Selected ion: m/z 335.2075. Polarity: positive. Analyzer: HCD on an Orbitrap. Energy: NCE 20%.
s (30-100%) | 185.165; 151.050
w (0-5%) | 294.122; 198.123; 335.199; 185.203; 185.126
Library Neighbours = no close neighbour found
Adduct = [M+H]+
Formula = C17H26N4O3
Precursor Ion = C17H27N4O3+
Smiles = COc1cc(NC(=O)N2CCN(C3CCOCC3)CC2C)ccn1
